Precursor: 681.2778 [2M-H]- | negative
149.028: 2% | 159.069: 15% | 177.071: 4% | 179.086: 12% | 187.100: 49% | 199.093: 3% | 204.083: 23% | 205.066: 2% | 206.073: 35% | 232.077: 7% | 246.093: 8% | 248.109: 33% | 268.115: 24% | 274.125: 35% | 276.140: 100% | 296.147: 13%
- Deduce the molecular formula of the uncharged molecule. C20H20FNO3
- Elemental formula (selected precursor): C40H39F2N2O6-
- Annotate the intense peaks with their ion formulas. 276.140 C19H18NO-, 274.125 C16H17FNO2-, 204.083 C12H11FNO-
- Can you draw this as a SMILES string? O=C(O)Cc1cccc(C(=O)N(Cc2ccccc2F)C2CCC2)c1
- MS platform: Bruker timsTOF Pro 2
- Which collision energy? 60 eV
- CCS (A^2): 252.4
